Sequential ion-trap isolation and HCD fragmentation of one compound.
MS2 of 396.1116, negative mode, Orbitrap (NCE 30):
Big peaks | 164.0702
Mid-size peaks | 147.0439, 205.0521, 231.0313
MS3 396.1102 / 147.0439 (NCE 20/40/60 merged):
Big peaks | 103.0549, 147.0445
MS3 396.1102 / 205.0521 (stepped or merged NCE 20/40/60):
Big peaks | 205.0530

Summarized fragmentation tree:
C21H19ClN3O3-, minus C14H14ClO2 gives C7H5N3O-
1. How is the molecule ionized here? [M-H]-
2. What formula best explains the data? C21H20ClN3O3
3. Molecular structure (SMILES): Cc1[nH]nc(-c2ccc(Cl)cc2)c1CC(=O)NC(Cc1ccccc1)C(=O)O
